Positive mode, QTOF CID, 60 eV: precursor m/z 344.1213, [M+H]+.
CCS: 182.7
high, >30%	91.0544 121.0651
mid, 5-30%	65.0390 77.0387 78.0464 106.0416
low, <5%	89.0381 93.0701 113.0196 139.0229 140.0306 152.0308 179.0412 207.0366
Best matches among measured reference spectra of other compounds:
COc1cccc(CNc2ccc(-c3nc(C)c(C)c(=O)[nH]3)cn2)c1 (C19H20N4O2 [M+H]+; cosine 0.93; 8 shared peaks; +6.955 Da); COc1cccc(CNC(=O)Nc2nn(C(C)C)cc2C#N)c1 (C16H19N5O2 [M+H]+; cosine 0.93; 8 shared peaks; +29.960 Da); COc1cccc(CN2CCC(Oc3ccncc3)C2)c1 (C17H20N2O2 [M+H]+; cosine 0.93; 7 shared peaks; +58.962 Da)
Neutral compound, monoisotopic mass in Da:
343.1132
Top-ranked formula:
C18H15F2N3O2
Identify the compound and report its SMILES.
COc1cccc(CNC(=O)c2ccn(-c3c(F)cccc3F)n2)c1
